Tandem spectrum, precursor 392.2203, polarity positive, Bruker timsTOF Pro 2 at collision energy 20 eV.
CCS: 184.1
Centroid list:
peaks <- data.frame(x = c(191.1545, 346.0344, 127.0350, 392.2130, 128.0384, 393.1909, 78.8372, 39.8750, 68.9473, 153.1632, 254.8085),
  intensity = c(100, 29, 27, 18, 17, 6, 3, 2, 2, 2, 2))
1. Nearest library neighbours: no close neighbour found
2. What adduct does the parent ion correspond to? [M+H]+
3. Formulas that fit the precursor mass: C21H25N7O (+2.5 ppm), C18H29N7OS (-6.2 ppm), C15H30ClN7O3 (+8.1 ppm), C15H30FN7O2S (-9.1 ppm); 56 CHNOPSFCl formulas within 10 ppm
4. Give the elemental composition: C21H25N7O
5. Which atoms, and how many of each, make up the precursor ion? C21H26N7O+
6. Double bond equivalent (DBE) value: 13
7. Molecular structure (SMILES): CCC1CN(c2ccccc2)CCN1C(=O)NCc1cccnc1-n1cncn1
